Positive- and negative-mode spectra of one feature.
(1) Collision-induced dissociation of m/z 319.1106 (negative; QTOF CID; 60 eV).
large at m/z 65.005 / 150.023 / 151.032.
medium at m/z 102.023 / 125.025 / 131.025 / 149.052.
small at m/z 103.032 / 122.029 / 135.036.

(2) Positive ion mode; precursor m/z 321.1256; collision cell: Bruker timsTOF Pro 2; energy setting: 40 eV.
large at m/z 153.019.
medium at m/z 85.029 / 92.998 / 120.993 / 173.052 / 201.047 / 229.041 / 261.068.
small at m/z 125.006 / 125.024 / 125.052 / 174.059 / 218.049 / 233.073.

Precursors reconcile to 320.1179 from 319.1106 as [M-H]-; 320.1183 from 321.1256 as [M+H]+.
Top-ranked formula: C16H17FN2O4. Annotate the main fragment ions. from the [M-H]- precursor, 151.032 C7H4FN2O-; 150.023 C7H3FN2O-; 149.052 C8H6FN2-; 131.025 C7H3N2O-. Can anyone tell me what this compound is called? methyl 5-({4-fluoro-2-[(propan-2-yl)amino]phenyl}carbamoyl)furan-3-carboxylate. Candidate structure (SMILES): COC(=O)c1coc(C(=O)Nc2ccc(F)cc2NC(C)C)c1.
